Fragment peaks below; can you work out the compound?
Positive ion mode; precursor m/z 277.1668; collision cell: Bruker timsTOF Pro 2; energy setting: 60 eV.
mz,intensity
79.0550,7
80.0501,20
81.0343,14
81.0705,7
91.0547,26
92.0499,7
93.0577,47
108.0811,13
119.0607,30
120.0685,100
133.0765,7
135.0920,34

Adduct [M+H]+ -> M = 277.1668 - 1.0073 = 276.1595 Da
10 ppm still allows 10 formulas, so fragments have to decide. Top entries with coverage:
C12H25N2O3P -2.7 ppm, 33%
C14H20N4O2 +3.3 ppm, 85%
C9H18F2N8 -9.9 ppm, 73%
The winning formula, C14H20N4O2, shows a +3.3 ppm deviation and RDBE 7.
Identify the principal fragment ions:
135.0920 C8H11N2+, loss of C6H10N2O2
120.0685 C7H8N2+, loss of C7H13N2O2
119.0607 C7H7N2+, loss of C7H14N2O2
81.0343 C5H5O+, loss of C9H16N4O
80.0501 C5H6N+, loss of C9H15N3O2
The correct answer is 4,6-diethyl-N-[(5-oxopyrrolidin-3-yl)methyl]pyrimidine-5-carboxamide, C14H20N4O2, SMILES CCc1ncnc(CC)c1C(=O)NCC1CNC(=O)C1.
